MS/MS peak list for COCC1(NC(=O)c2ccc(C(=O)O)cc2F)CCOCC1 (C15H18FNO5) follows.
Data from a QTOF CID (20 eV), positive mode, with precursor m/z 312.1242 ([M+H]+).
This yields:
65.0388 = 2%, 67.0520 = 3%, 79.0534 = 3%, 97.0651 = 100%, 129.0906 = 10%, 167.0142 = 4%, 184.0411 = 91%, 280.0977 = 54%, 312.1274 = 9%
